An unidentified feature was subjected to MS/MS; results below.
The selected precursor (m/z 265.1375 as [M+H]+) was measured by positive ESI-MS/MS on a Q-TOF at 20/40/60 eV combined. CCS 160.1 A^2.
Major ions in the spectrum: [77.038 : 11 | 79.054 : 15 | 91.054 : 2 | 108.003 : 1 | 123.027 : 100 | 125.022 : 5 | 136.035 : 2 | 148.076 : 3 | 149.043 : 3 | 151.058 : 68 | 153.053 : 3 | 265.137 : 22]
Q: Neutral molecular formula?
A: C14H20N2OS
Q: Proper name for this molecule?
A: 3-(cyclopropylmethyl)-1-{2-[(4-methylphenyl)sulfanyl]ethyl}urea
Q: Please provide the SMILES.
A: Cc1ccc(SCCNC(=O)NCC2CC2)cc1
